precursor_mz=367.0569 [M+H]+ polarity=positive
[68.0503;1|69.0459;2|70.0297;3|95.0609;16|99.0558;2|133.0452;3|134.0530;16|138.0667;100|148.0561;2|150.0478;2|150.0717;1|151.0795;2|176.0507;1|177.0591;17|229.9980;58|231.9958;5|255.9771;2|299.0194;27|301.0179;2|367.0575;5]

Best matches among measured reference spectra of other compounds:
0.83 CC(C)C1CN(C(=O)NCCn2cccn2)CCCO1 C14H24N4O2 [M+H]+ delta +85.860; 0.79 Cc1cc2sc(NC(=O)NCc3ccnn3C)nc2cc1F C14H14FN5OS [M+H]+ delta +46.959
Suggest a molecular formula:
C15H16BrFN4O
Determine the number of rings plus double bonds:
9
Output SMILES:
c12c(F)ccc(Br)c1CCN(C(=O)NCCn1cccn1)C2
Instrument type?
Bruker timsTOF Pro 2
CE:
20/40/60 eV combined
Collision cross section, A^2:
177.3
